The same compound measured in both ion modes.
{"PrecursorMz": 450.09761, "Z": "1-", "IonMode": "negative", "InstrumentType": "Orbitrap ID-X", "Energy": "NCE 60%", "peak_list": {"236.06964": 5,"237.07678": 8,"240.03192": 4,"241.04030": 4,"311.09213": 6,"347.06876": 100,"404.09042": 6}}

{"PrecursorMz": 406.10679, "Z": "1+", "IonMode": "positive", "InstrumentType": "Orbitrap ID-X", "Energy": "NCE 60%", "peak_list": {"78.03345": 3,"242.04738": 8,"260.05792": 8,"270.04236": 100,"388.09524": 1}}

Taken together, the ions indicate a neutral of 405.0994 from 450.09761 as [M+HCOO]-, 405.0995 from 406.10679 as [M+H]+.
- Suggest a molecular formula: C21H16ClN5O2
- Annotated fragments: from the [M+HCOO]- precursor, 404.09042 C21H15ClN5O2-
- Please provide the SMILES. CNC(=O)c1cc(C(=O)c2ccc3nc(Nc4ccc(Cl)cc4)[nH]c3c2)ccn1
- Which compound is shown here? 4-{2-[(4-CHLOROPHENYL)AMINO]-1H-1,3-BENZODIAZOLE-5-CARBONYL}-N-METHYLPYRIDINE-2-CARBOXAMIDE
